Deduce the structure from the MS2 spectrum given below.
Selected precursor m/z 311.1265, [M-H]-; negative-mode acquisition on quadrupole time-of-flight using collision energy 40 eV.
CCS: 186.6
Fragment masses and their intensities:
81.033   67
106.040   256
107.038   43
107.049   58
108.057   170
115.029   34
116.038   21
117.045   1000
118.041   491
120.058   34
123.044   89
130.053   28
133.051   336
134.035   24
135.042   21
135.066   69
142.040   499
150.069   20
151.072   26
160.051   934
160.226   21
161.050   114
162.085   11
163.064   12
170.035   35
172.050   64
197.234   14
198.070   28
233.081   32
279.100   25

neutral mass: 312.1335
formula: C15H16N6O2
rdbe: 11
smiles: COC1CC(c2ncn[nH]2)N(C(=O)c2cccc3[nH]ncc23)C1
